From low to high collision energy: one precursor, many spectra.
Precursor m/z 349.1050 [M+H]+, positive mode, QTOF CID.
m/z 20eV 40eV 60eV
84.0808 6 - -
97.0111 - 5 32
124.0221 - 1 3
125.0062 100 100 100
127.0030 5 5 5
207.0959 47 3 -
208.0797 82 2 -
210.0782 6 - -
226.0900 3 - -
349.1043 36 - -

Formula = C17H20N2O2S2
Smiles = Cc1cscc1C(=O)NCC(NC(=O)c1cscc1C)C1CC1
